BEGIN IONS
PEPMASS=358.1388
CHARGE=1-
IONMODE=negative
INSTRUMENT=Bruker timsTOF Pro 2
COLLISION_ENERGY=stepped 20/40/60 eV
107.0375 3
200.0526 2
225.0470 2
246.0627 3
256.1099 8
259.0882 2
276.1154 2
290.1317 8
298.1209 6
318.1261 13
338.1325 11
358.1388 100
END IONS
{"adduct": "[M-H]-", "formula": "C16H20F3N3O3", "precursor_ion": "C16H19F3N3O3-", "neutral_losses": "FH (hydrogen fluoride) to 338.1325", "smiles": "C(F)(F)(F)C1CCC(NC(C)=O)CN1C(=O)c1cc(C)nc(OC)c1"}
